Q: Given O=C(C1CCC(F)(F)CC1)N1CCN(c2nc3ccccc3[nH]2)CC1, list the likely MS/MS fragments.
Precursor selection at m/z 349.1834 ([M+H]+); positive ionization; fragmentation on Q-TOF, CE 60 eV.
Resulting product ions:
strong (>30%): 77.0394 79.0550 99.0610 160.0875
medium (5-30%): 119.0614 134.0717 146.0720 186.1033 203.1298
weak (<5%): 118.0529 133.0642 133.0765
